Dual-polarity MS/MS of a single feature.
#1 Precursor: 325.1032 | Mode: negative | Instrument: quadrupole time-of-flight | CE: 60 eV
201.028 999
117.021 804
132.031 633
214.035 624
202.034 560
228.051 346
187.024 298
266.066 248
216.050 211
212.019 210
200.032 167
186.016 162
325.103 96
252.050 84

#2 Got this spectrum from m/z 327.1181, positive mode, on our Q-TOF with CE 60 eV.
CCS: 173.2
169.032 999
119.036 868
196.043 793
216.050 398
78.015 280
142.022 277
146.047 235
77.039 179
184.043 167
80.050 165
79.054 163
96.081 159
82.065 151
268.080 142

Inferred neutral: 326.1105 from 325.1032 as [M-H]-; 326.1108 from 327.1181 as [M+H]+
- Formula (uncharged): C13H13F3N6O
- Major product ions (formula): from the [M-H]- precursor, 228.051 C8H5F3N5-; 214.035 C7H3F3N5-; 202.034 C6H3F3N5-; 132.031 C5H2N5-; 117.021 C5HN4-
- SMILES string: O=C1CC2(CCN(c3nc(C(F)(F)F)nc4[nH]cnc34)C2)CN1
- Which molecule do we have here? 7-[2-(trifluoromethyl)-9H-purin-6-yl]-2,7-diazaspiro[4.4]nonan-3-one
